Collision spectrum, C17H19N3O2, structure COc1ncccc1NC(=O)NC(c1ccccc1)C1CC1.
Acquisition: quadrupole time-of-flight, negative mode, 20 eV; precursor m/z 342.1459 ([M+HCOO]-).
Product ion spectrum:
91.0563:3 [C7H7-]; 108.0330:21 [C5H4N2O-]; 123.0563:100 [C6H7N2O-]; 172.0740:5; 172.0781:2 [C11H10NO-]; 296.1405:40 [C17H18N3O2-]
